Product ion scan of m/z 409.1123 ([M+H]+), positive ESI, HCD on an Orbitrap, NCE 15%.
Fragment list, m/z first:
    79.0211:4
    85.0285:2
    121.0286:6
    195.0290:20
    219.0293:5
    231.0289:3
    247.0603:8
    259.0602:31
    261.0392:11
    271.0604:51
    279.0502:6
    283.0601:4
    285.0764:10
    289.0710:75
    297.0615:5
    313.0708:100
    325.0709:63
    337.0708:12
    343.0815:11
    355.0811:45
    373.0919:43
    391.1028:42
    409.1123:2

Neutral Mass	408.1056
Precursor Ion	C19H21O10+
Fragments	391.1028 C19H19O9+, 373.0919 C19H17O8+, 355.0811 C19H15O7+, 325.0709 C18H13O6+, 313.0708 C17H13O6+, 289.0710 C15H13O6+, 271.0604 C15H11O5+, 259.0602 C14H11O5+
Neutral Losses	H2O (water) to 391.1028, H4O2 (two waters) to 373.0919
Formula	C19H20O10
Rdbe	10
Class	Carbohydrates and carbohydrate conjugates
Np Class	Polyketides > Phloroglucinols
Groups	ketone; phenol; alcohol; benzene ring
Smiles	c1(C2OC(CO)C(O)C(O)C2O)c(O)cc(O)c(C(=O)c2ccc(O)cc2)c1O
Name	Iriflophenone 3-C-glucoside
Reported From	Aquilaria sinensis
